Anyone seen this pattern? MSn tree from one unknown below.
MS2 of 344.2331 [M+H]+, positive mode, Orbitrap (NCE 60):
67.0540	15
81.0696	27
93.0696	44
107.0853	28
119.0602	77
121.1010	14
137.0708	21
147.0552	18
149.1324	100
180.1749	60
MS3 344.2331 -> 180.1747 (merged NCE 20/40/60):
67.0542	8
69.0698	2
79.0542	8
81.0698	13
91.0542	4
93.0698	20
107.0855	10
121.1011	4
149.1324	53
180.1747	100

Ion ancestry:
C20H30N3O2+ -(C8H8N2O2)-> C12H22N+
Deduce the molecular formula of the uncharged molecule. C20H29N3O2. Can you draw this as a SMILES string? C1COCC1c1[nH]ncc1C(=O)N(C)CC12CC3CC(CC(C3)C1)C2.
